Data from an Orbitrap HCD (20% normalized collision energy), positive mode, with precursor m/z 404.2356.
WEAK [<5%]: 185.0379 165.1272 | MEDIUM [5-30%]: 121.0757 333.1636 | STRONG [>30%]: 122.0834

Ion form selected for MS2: [M+H]+
What's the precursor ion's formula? C22H34N3O2S+
What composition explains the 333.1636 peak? C18H25N2O2S+
Proposed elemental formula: C22H33N3O2S
What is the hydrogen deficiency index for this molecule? 8
Structure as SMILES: Cc1c(C)c(C)c(S(=O)(=O)NCC(c2cccn2C)N2CCCC2)c(C)c1C
